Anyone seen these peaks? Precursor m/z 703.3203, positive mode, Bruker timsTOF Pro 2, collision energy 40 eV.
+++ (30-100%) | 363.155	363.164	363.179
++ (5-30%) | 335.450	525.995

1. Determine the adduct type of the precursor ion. [2M+Na]+
2. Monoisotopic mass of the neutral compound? 340.1648
3. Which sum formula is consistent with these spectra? C17H20N6O2
